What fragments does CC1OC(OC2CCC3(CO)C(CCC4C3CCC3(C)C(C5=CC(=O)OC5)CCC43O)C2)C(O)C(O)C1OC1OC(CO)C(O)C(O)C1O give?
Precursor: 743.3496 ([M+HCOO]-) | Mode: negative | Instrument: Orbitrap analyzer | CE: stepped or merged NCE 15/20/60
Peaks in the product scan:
BIG PEAKS [> 30 %]: 59.0135, 71.0134, 73.0292, 85.0291, 697.3440
MID-SIZE PEAKS [5–30 %]: 101.0241, 389.2300
